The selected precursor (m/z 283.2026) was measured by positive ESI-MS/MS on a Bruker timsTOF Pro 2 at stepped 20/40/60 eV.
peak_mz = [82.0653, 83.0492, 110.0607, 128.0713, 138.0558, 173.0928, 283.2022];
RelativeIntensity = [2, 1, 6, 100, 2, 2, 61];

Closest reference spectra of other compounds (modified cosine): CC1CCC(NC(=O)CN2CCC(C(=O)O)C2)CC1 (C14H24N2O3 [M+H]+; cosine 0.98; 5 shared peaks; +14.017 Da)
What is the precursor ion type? [M+H]+
What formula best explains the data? C15H26N2O3
Sum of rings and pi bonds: 4
In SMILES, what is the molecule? CC1CCCC(NC(=O)CN2CCC(C(=O)O)C2)C1C
Assigned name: 1-{[(2,3-dimethylcyclohexyl)carbamoyl]methyl}pyrrolidine-3-carboxylic acid
